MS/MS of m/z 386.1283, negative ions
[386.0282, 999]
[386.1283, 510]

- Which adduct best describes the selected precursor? [M+Cl]-
- Formulas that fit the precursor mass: C20H21N3O3 (+1.7 ppm), C17H28ClF2NS (-2.9 ppm), C10H19F6N7 (-4.9 ppm); 28 CHNOPSFCl formulas within 5 ppm
- Formula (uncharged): C20H21N3O3
- Total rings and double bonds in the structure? 12
- Which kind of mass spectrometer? Orbitrap ID-X
- Collision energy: 15% (normalized)
